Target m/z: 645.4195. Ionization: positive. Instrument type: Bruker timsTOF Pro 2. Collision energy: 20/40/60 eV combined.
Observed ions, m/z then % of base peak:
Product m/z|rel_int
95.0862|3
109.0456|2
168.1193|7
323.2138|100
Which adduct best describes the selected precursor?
[2M+H]+
Mass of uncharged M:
322.2057
What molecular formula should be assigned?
C18H27FN2O2
Tentative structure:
CC(CCc1cccc(F)c1)NC(=O)NC1CCC(CO)CC1
